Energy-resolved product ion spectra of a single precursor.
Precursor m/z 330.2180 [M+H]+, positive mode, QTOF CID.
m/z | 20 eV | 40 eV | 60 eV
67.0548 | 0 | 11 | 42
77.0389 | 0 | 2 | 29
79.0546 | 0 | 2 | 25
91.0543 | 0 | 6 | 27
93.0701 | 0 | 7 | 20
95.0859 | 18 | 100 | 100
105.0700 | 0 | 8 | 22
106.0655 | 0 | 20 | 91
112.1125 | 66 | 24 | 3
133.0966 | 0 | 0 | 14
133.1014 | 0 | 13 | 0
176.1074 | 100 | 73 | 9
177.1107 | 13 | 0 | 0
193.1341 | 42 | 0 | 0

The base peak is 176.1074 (C11H14NO+) when the collision energy is low and 95.0859 (C7H11+) when it is high.
FRAGMENTS	193.1341 C11H17N2O+; 176.1074 C11H14NO+; 112.1125 C7H14N+; 106.0655 C7H8N+; 95.0859 C7H11+; 93.0701 C7H9+; 91.0543 C7H7+; 79.0546 C6H7+
FORMULA	C19H27N3O2
SMILES	CC(C)C(=O)Nc1cccc(CNC(=O)NCC2CC=CCC2)c1
